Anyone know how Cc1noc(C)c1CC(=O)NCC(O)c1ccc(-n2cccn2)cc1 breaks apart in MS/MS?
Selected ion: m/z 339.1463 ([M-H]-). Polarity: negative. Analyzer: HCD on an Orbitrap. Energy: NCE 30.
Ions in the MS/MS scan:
# m/z (Th)  Relative intensity
41.9983  866
82.0297  348
98.0611  535
112.0405  999
126.0561  818
144.0456  451
195.0778  472
200.0831  403
